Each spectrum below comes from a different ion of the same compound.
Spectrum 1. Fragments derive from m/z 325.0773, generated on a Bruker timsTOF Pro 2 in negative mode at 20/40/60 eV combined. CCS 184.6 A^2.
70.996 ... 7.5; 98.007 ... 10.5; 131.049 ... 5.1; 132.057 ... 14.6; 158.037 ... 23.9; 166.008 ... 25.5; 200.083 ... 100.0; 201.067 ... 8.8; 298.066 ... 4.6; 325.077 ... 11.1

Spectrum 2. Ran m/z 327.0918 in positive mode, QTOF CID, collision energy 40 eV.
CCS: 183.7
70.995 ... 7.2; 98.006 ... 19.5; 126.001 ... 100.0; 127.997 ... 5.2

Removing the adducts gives 326.0846 from 325.0773 as [M-H]-, 326.0845 from 327.0918 as [M+H]+.
What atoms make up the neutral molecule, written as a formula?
C16H14N4O2S
Determine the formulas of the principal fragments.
from the [M+H]+ precursor, 98.006 C4H4NS+
What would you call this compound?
N-{3-[5-(4-methyl-1,3-thiazol-5-yl)-1,2,4-oxadiazol-3-yl]phenyl}cyclopropanecarboxamide
2D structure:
Cc1ncsc1-c1nc(-c2cccc(NC(=O)C3CC3)c2)no1
